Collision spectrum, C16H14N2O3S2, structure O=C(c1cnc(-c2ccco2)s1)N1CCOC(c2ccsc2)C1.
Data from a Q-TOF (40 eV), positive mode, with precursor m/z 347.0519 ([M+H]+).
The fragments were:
94.0290,4[C5H4NO+] 97.0112,5[C5H5S+] 110.9909,18[C5H3OS+] 111.0271,2[C6H7S+] 122.0064,3[C6H4NS+] 124.0223,6[C6H6NS+] 125.0427,3[C7H9S+] 134.0192,11[C8H6S+] 150.0018,58[C7H4NOS+] 152.0172,10[C7H6NOS+]
166.9994,6 168.0492,3[C8H10NOS+] 177.9968,100[C8H4NO2S+] 180.0126,9[C8H6NO2S+] 246.0041,3[C12H8NOS2+] 260.0206,5 319.0571,6[C15H15N2O2S2+] 347.0529,30[C16H15N2O3S2+]
Ion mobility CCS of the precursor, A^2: 180.6
